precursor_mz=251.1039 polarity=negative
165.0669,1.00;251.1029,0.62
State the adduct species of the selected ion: [M-H]-. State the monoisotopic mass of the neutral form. 252.1110. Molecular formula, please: C12H16N2O4. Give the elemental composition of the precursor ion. C12H15N2O4-. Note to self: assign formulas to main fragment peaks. 165.0669 C8H9N2O2-. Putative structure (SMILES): COCc1cncc(C(=O)NCC(C)C(=O)O)c1. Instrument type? Bruker timsTOF Pro 2. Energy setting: 20 eV. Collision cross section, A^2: 171.8.
